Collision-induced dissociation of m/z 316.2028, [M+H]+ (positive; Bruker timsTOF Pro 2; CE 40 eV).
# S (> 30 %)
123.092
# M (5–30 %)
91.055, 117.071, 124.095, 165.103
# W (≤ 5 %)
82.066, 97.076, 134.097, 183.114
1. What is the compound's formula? C18H25N3O2
2. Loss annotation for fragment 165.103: C9H13NO
3. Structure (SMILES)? Cc1n[nH]c(C)c1C(C)CC(=O)NCC(O)Cc1ccccc1
